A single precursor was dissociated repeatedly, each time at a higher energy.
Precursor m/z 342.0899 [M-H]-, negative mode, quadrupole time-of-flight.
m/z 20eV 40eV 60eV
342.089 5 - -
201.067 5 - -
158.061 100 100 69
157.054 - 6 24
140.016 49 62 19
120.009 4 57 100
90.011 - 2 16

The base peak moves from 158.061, C10H8NO-, at the lowest energy to 120.009, C6H2NO2-, at the highest.
Which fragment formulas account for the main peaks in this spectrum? 158.061 C10H8NO-, 157.054 C10H7NO-, 140.016 C6H3FNO2-, 120.009 C6H2NO2-. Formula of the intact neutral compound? C17H14FN3O4. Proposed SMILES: CC(NC(=O)c1ccc([N+](=O)[O-])cc1F)c1ccc2c(c1)CC(=O)N2.
